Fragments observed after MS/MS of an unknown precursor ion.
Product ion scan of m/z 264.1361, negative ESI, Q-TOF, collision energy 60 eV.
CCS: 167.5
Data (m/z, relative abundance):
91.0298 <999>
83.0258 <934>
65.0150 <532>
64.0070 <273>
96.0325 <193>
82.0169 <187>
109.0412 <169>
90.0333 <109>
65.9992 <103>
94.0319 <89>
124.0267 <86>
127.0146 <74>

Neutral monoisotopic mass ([M-H]-): 264.1361 + 1.0073 = 265.1434 Da
Filtering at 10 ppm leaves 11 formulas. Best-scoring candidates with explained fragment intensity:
C13H19N3O3 +2.8 ppm, 98%
C11H16FN7 -6.6 ppm, 61%
C7H20N7O2P +6.7 ppm, 66%
Formula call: C13H19N3O3 | +2.8 ppm | RDBE 6
Main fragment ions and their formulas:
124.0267 C5H4N2O2-, loss of C8H14NO
83.0258 C3H3N2O-, loss of C10H15NO2
82.0169 C3H2N2O-, loss of C10H16NO2
65.9992 C3NO-, loss of C10H18N2O2
65.0150 C3HN2-, loss of C10H17NO3
64.0070 C3N2-, loss of C10H18NO3
Substructures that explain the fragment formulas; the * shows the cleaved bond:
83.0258 *c1cc(=O)[nH][nH]1
82.0169 *c1cc(=O)[nH][nH]1
Record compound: 5-{1-oxa-4-azaspiro[5.5]undecane-4-carbonyl}-2,3-dihydro-1H-pyrazol-3-one [C13H19N3O3] O=C(c1cc(=O)[nH][nH]1)N1CCOC2(CCCCC2)C1
